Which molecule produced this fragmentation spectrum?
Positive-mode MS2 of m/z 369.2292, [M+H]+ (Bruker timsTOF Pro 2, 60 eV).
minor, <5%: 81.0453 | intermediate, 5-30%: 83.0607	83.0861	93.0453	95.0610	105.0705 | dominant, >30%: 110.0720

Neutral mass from [M+H]+: 369.2292 - 1.0073 = 368.2219 Da.
Elemental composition C21H28N4O2 (+1.9 ppm, RDBE 10), picked from 41 formulas within 10 ppm.
Explaining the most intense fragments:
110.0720 C5H8N3+, loss of C16H21NO2; histidine immonium
105.0705 C8H9+, loss of C13H20N4O2
95.0610 C5H7N2+, loss of C16H22N2O2
93.0453 C5H5N2+, loss of C16H24N2O2
83.0861 C6H11+, loss of C15H18N4O2
83.0607 C4H7N2+, loss of C17H22N2O2
Compound: 2-(cyclohexylformamido)-3-(1H-imidazol-4-yl)-N-[(4-methylphenyl)methyl]propanamide. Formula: C21H28N4O2. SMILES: Cc1ccc(CNC(=O)C(Cc2c[nH]cn2)NC(=O)C2CCCCC2)cc1.
